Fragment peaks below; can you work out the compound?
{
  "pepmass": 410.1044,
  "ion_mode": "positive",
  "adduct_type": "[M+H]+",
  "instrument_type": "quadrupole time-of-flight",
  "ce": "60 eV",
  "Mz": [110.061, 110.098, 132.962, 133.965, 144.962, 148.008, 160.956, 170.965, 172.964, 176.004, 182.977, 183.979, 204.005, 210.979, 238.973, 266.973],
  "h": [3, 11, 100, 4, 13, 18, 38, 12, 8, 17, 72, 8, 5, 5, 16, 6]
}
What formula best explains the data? C19H21Cl2N3O3. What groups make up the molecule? amide; alcohol; benzene ring; pyrrolidine; aryl chloride. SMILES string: CC(C)C1(CO)CCN(C(=O)c2ccc(Oc3cccc(Cl)c3Cl)nn2)C1.
